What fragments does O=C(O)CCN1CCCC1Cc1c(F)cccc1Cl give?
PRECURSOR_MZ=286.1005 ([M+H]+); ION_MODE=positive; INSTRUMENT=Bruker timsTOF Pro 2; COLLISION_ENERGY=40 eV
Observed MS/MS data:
	83.074, 22 "C5H9N+"
	84.046, 77 "C4H6NO+"
	102.056, 30 "C4H8NO2+"
	134.053, 35 "C9H7F+"
	143.006, 1000 "C7H5ClF+"
	147.062, 24 "C10H8F+"
	157.022, 107 "C8H7ClF+"
	162.084, 35 "C11H11F+"
	169.022, 33 "C9H7ClF+"
	197.053, 23 "C11H11ClF+"
	226.080, 572 "C12H14ClFN+"
	286.101, 24 "C14H18ClFNO2+"
